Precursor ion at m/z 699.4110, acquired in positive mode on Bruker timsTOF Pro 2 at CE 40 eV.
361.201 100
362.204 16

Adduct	[2M+Na]+
Formula	C20H26N4O
Precursor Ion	C40H52N8NaO2+
Fragments	361.201 C20H26N4NaO+
